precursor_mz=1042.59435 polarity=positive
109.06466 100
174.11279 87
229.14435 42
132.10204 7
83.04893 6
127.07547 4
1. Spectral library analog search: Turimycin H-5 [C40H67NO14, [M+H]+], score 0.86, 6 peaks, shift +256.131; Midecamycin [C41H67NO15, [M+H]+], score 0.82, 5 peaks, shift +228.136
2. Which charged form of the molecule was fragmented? [M+H]+
3. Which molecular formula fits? C53H87NO19
4. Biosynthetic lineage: Polyketides > Macrolides > Tylosins
5. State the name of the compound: Tylvalosin
6. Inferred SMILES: CCC1OC(=O)CC(OC(C)=O)C(C)C(OC2OC(C)C(OC3CC(C)(O)C(OC(=O)CC(C)C)C(C)O3)C(N(C)C)C2O)C(CC=O)CC(C)C(=O)C=CC(C)=CC1COC1OC(C)C(O)C(OC)C1OC
7. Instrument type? Orbitrap ID-X
8. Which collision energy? NCE 20
